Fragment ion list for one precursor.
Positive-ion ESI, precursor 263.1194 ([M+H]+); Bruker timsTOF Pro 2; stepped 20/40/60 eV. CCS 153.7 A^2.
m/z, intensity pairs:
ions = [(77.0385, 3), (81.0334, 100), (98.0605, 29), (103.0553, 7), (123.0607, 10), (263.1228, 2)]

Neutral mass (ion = [M+H]+): 263.1194 - 1.0073 = 262.1121 Da.
17 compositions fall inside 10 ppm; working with C14H15FN2O2 (+1.4 ppm; RDBE 8).
Main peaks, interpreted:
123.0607 C8H8F+, loss of C6H8N2O2
98.0605 C5H8NO+, loss of C9H8FNO
81.0334 C5H5O+, loss of C9H11FN2O
77.0385 C6H5+, loss of C8H11FN2O2; phenyl
Bond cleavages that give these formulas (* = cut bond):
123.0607 *CCc1ccccc1F
98.0605 *NCc1ccco1
81.0334 *Cc1ccco1
77.0385 *c1ccccc1*
ID: c1ccc(F)c(CCNC(=O)NCc2ccco2)c1  FORMULA: C14H15FN2O2
